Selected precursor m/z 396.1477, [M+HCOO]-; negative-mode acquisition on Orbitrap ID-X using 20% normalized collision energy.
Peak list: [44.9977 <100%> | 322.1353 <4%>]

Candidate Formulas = C19H18FN5O (-0.1 ppm), C10H21N7O7 (-2.1 ppm), C10H24ClF2N5O4 (+2.9 ppm), C22H17N5 (+3.1 ppm); 29 CHNOPSFCl formulas within 5 ppm
Formula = C19H18FN5O
Smiles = c1cc(C(=O)N2CCCC2Cc2ccc(F)cc2)cc(-n2cnnn2)c1
